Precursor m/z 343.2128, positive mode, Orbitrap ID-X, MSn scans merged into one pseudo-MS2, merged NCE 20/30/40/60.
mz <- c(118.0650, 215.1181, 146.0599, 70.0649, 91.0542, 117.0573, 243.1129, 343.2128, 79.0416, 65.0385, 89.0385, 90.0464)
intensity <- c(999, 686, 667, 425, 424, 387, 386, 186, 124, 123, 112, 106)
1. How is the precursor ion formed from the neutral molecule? [M+H]+
2. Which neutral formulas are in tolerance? C19H26N4O2 (-0.2 ppm), C15H31FO7 (+0.4 ppm), C11H28ClFN8O (-1.0 ppm), C9H24F2N10O2 (+1.0 ppm), C13H32Cl2N6 (-3.0 ppm); 18 CHNOPSFCl formulas within 5 ppm
3. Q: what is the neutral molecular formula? C19H26N4O2
4. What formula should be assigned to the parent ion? C19H27N4O2+
5. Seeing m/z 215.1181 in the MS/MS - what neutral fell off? C6H12N2O
6. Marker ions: 70.0649 = pyrrolinium (proline/pyrrolidine immonium)
7. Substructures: amide; tertiary amine; pyridine; piperazine; pyrrolidine
8. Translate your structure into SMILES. CN1CCN(C(=O)C2CCCN2C(=O)C2CC2c2ccncc2)CC1
